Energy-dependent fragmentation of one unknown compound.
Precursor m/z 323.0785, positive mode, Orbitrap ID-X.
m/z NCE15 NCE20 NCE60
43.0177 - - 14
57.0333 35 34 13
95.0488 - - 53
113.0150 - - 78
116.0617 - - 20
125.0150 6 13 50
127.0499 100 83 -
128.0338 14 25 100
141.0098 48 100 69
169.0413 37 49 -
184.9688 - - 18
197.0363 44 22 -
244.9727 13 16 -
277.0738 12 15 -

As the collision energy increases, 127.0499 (C5H7N2O2+) gives way to 128.0338 (C5H6NO3+) as the dominant ion.
PRECURSOR_TYPE:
[M+H]+
Annotated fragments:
277.0738 C14H14ClN2O2+, 197.0363 C10H10ClO2+, 169.0413 C9H10ClO+, 141.0098 C7H6ClO+, 128.0338 C5H6NO3+, 127.0499 C5H7N2O2+, 125.0150 C7H6Cl+, 116.0617 C9H8+
Write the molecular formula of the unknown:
C15H15ClN2O4
Can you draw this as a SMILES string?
CCC(NC(=O)c1ncoc1C)(C(=O)O)c1ccc(Cl)cc1
